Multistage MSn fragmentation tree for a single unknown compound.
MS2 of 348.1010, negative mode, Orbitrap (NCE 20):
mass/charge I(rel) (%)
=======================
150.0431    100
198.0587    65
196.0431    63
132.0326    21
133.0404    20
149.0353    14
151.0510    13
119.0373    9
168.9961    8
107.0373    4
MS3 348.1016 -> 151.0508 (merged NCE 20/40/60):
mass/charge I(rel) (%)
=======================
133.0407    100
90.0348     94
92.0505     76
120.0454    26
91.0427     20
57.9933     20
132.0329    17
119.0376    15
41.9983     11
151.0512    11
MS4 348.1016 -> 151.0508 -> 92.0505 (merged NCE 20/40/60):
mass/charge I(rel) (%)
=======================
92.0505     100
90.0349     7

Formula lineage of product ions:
C16H18N3O4S- -(C9H11NO2S)-> C7H7N2O2- -(CHNO2)-> C6H6N-
Question: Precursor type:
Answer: [M-H]-
Question: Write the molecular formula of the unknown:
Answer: C16H19N3O4S
Question: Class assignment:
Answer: Benzene and substituted derivatives / Benzenesulfonamides
Question: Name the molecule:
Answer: Resminostat
Question: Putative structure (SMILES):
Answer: CN(C)Cc1ccc(S(=O)(=O)n2ccc(C=CC(=O)NO)c2)cc1
